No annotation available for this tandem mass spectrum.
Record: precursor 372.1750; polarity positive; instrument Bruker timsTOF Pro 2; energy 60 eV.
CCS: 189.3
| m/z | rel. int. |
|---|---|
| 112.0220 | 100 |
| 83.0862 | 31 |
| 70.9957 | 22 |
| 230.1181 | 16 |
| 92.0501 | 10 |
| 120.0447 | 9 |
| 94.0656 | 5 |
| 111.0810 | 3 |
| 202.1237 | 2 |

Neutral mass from [M+H]+: 372.1750 - 1.0073 = 371.1677 Da.
Of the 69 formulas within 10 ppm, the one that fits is C20H25N3O2S (+2.6 ppm, RDBE 10).
Main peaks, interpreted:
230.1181 C14H16NO2+, loss of C6H10N2S
120.0447 C7H6NO+, loss of C13H20N2OS
112.0220 C5H6NS+, loss of C15H20N2O2
92.0501 C6H6N+, loss of C14H20N2O2S
83.0862 C6H11+, loss of C14H15N3O2S
For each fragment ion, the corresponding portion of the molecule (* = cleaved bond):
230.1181 *C(=O)c1cccc(NC(=O)C2CCCCC2)c1
112.0220 *Cc1cnc(C)s1
92.0501 *Nc1cccc(*)c1
83.0862 *C1CCCCC1
Best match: Cc1ncc(CN(C)C(=O)c2cccc(NC(=O)C3CCCCC3)c2)s1 [C20H25N3O2S]
